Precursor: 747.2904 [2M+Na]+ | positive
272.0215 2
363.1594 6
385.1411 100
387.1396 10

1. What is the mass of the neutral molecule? 362.1512
2. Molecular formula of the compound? C15H26N2O6S
3. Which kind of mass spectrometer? Bruker timsTOF Pro 2
4. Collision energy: stepped 20/40/60 eV
5. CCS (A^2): 267.7
